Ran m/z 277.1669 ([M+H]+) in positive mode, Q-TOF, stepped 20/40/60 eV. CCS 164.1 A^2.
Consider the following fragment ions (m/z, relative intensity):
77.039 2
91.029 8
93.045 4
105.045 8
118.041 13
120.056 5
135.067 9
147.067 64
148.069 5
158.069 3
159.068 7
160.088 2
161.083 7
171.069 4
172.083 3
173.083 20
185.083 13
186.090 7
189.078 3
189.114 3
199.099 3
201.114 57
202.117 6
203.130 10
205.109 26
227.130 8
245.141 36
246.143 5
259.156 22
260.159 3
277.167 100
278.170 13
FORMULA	C14H20N4O2
RDBE	7
SMILES	COCC1CN(c2nc(C)cc(C#N)n2)CC(C)(C)O1
